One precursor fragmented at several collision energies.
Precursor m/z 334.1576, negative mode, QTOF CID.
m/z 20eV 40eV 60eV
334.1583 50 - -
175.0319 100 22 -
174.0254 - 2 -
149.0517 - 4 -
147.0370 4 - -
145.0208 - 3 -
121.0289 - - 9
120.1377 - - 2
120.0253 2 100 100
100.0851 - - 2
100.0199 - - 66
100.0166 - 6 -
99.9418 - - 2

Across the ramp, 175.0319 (C9H4FN2O-) is the base peak at the low end and 120.0253 (C7H3FN-) at the high end.
Question: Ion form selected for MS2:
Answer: [M-H]-
Question: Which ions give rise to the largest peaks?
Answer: 175.0319 C9H4FN2O-; 120.0253 C7H3FN-
Question: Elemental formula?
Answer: C17H22FN3O3
Question: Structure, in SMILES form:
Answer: COCC1CN(C(=O)NCc2ccc(C#N)c(F)c2)CC(C)(C)O1
